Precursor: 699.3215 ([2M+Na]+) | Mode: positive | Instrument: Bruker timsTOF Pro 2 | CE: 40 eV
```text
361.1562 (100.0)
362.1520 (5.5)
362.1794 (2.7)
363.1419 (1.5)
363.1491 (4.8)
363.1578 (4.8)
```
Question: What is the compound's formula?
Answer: C17H26N2O3S
Question: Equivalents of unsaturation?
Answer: 6
